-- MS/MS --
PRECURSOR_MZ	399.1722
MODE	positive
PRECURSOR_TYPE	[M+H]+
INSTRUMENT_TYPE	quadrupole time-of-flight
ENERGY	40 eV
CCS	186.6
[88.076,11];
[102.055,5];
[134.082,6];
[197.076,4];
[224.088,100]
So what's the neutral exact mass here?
398.1642
What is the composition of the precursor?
C22H24FN2O4+
Fragment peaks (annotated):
224.088 C15H11FN+; 134.082 C5H12NO3+; 102.055 C4H8NO2+; 88.076 C4H10NO+
m/z 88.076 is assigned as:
C4H10NO+
Going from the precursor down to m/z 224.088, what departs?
C7H13NO4
What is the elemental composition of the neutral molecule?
C22H23FN2O4
Unsaturation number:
12
What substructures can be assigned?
carboxylic acid, amide, methoxy, benzene ring, indole, aryl fluoride
Name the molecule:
2-{3-[2-(4-fluorophenyl)-1H-indol-3-yl]propanamido}-3-methoxy-2-methylpropanoic acid
Structure, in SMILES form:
COCC(C)(NC(=O)CCc1c(-c2ccc(F)cc2)[nH]c2ccccc12)C(=O)O
